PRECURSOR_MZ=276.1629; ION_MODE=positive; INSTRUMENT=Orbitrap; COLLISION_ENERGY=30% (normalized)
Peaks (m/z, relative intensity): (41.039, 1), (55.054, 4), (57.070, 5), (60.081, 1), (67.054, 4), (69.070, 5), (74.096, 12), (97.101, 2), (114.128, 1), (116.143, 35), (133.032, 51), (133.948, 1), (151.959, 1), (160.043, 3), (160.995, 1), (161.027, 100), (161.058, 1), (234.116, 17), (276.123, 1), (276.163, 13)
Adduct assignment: [M+H]+. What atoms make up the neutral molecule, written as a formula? C13H25NO3S. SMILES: CC(C)CN(C(=O)C1CCS(=O)(=O)CC1)C(C)C.
